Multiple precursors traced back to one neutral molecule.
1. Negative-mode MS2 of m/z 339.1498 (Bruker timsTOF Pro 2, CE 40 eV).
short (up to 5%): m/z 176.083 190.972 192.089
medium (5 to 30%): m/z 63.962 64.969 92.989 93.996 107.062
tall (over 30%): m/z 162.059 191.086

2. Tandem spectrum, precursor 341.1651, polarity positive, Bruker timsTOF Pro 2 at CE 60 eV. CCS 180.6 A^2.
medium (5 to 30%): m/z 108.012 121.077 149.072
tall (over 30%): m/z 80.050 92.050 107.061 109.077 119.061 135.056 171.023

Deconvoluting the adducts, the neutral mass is 340.1571 from 339.1498 as [M-H]-, 340.1578 from 341.1651 as [M+H]+.
Q: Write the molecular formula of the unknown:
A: C15H24N4O3S
Q: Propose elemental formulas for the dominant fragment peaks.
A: from the [M-H]- precursor, 162.059 C6H12NO2S-; 107.062 C6H7N2-; 93.996 CH4NO2S-; 64.969 HO2S-; 63.962 O2S-
Q: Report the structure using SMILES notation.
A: Cc1cccc(NC(=O)CN(C)S(=O)(=O)N2CCCC(C)C2)n1
